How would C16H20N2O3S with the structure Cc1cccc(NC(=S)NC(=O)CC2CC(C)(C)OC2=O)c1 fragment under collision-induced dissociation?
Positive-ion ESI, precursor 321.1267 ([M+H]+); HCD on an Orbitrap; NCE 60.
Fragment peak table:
mid at m/z 55.0541 [C4H7+],79.0540 [C6H7+],83.0853 [C6H11+],85.0646 [C5H9O+],91.0540 [C7H7+],93.0696 [C7H9+],95.0489 [C6H7O+],108.0806 [C7H10N+],124.0214,126.0911 [C7H12NO+],137.0595 [C8H9O2+],150.0370 [C8H8NS+],155.0701 [C8H11O3+].
high at m/z 81.0696 [C6H9+],84.0805,109.0646 [C7H9O+].
